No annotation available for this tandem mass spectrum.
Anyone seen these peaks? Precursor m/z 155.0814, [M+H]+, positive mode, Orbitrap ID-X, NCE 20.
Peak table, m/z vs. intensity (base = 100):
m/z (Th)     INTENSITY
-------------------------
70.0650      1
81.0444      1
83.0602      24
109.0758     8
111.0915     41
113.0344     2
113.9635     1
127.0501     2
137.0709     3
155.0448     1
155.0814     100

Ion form [M+H]+; neutral M computed as 155.0814 - 1.0073 = 154.0741.
Of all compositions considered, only C7H10N2O2 agrees within 5 ppm (error -0.7 ppm, RDBE 4).
MS2 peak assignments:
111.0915 C6H11N2+, loss of carbon dioxide (CO2)
109.0758 C6H9N2+, loss of formic acid (or H2O + CO) (CH2O2)
83.0602 C4H7N2+, loss of C3H4O2
Structural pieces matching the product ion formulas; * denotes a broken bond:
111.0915 *c1cnn(C)c1CC
109.0758 *c1cnn(C)c1CC
83.0602 *c1cnn(C)c1*
Candidate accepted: C(=O)(O)c1cnn(C)c1CC, C7H10N2O2.
